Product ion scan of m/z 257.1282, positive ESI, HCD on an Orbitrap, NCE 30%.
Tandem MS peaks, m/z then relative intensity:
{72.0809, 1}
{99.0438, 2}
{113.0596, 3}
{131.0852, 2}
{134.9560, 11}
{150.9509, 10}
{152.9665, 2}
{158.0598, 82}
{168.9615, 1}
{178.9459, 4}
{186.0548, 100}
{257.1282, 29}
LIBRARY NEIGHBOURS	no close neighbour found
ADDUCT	[M+H]+
CANDIDATE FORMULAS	C15H16N2O2 (-1.0 ppm), C12H20ClF3 (+1.4 ppm), C6H18FN6O2P (-1.4 ppm), C10H19F3N2S (-4.6 ppm); 10 CHNOPSFCl formulas within 5 ppm
FORMULA	C15H16N2O2
SMILES	CC1CN(C(=O)COc2cccc3cccnc23)C1
